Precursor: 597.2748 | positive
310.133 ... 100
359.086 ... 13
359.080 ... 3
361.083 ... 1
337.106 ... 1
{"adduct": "[2M+Na]+", "neutral_mass": "287.1434", "formula": "C16H18FN3O", "instrument": "Bruker timsTOF Pro 2", "collision_energy": "stepped 20/40/60 eV", "ccs": "257.3"}
